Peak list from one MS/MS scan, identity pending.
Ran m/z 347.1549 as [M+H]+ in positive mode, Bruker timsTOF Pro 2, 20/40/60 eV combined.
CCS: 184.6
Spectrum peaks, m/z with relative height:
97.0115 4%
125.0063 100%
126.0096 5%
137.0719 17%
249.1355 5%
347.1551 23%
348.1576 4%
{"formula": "C17H22N4O2S", "smiles": "Cc1ccc(C(=O)N2CCN(C(=O)c3cc(C(C)C)[nH]n3)CC2)s1"}
